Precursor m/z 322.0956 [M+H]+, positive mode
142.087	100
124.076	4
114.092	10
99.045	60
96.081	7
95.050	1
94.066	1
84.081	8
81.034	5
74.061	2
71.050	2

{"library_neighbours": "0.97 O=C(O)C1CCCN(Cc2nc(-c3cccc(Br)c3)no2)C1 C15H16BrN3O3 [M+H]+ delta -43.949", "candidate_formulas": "C15H16ClN3O3 (+0.9 ppm), C12H17ClFN3O4 (-2.6 ppm), C13H15N5O3S (-3.9 ppm), C13H13ClFN7 (-6.8 ppm), C8H12F5N5O3 (+7.1 ppm); 67 CHNOPSFCl formulas within 10 ppm", "formula": "C15H16ClN3O3", "diagnostic_ions": "84.081 = tetrahydropyridinium (piperidine type)", "smiles": "O=C(O)C1CCCN(Cc2nc(-c3ccc(Cl)cc3)no2)C1", "instrument": "Bruker timsTOF Pro 2", "collision_energy": "60 eV", "ccs": "179.1"}
